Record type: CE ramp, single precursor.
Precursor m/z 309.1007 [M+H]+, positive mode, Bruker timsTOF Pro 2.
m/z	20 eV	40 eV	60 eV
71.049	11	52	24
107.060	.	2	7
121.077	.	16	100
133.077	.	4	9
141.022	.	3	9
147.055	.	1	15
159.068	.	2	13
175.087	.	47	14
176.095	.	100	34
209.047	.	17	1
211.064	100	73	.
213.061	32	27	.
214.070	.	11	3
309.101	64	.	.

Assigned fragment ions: 211.064 C10H12ClN2O+; 209.047 C10H10ClN2O+; 176.095 C10H12N2O+; 175.087 C10H11N2O+; 147.055 C8H7N2O+; 71.049 C4H7O+
Identify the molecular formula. C15H17ClN2O3
Suggested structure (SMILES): O=C(Nc1ccc(N2CCCC2=O)c(Cl)c1)C1CCCO1
